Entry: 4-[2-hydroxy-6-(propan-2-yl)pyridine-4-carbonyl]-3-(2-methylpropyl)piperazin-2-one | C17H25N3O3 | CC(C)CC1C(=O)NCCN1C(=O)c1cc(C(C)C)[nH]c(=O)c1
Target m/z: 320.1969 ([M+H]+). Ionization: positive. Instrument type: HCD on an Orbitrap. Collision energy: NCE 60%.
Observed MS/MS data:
#mass  rel_int
56.0492  5
65.0383  4
67.0538  77
70.0283  4
70.0648  13
79.0538  4
81.0695  14
91.0538  24
93.0694  56
94.0648  5
95.0487  21
108.0803  25
118.0647  4
136.0752  50
137.0831  6
163.0863  4
164.0702  81
165.0656  5
179.1176  7
207.1125  100
